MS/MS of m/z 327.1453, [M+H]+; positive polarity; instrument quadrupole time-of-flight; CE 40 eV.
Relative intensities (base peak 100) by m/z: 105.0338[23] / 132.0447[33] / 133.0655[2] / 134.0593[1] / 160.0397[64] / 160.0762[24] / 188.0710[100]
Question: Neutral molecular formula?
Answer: C17H18N4O3
Question: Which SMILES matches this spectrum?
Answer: N(Cc1nc(C2CC2)no1)C(=O)c1cc2ccc(OCC)cc2[nH]1
